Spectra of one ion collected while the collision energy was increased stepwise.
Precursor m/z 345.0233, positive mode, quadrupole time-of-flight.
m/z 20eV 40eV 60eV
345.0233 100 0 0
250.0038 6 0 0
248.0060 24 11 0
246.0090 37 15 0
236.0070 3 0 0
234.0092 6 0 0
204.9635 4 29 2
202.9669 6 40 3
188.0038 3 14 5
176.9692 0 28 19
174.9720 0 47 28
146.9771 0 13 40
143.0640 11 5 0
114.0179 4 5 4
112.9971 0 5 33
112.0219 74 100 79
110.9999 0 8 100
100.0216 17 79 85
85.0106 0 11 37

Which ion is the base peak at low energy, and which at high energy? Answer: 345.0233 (C14H15Cl2N2O2S+) and 110.9999 (C6H4Cl+), respectively.
{"adduct": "[M+H]+", "fragments": "246.0090 C10H10Cl2NO2+; 188.0038 C8H8Cl2N+; 143.0640 C6H11N2S+; 112.0219 C5H6NS+; 110.9999 C6H4Cl+; 100.0216 C4H6NS+", "formula": "C14H14Cl2N2O2S", "smiles": "c1ccc(C(C(=O)O)N(C)Cc2scnc2C)c(Cl)c1Cl"}
